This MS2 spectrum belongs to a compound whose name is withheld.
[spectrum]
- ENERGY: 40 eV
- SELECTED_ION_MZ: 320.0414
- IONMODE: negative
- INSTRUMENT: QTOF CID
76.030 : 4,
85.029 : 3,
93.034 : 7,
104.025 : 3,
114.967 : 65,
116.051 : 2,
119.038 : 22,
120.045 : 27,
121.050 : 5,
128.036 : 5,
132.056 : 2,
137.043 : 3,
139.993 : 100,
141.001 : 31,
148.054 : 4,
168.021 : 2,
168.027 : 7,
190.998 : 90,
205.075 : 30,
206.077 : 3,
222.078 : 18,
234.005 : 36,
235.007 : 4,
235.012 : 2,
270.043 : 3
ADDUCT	[M-H]-
FORMULA	C12H13F2NO5S
SMILES	CC(CNC(=O)c1ccc(S(=O)(=O)C(F)F)cc1)C(=O)O
